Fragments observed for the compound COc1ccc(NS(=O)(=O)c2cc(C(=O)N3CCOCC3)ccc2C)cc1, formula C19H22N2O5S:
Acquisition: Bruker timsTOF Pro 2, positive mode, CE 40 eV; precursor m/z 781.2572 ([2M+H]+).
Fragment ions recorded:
    Peak m/z      int (%)
     304.065           14
     391.132          100
CCS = 259.7
